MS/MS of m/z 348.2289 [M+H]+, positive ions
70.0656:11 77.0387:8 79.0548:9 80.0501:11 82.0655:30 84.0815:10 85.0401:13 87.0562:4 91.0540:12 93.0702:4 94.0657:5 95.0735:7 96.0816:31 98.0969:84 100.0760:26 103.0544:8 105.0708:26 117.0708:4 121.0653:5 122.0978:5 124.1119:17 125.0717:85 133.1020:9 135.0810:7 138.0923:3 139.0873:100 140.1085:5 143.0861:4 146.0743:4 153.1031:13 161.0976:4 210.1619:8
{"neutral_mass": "347.2209", "formula": "C19H29N3O3", "precursor_ion": "C19H30N3O3+", "fragments": "139.0873 C7H11N2O+; 125.0717 C6H9N2O+; 124.1119 C8H14N+; 105.0708 C8H9+; 100.0760 C5H10NO+; 98.0969 C6H12N+; 96.0816 C6H10N+; 82.0655 C5H8N+", "smiles": "C1(=O)NCCN1C1CCN(CC(O)COc2ccc(C)cc2C)CC1", "name": "1-{1-[3-(2,4-dimethylphenoxy)-2-hydroxypropyl]piperidin-4-yl}imidazolidin-2-one", "instrument": "Bruker timsTOF Pro 2", "collision_energy": "60 eV", "ccs": "187.9"}
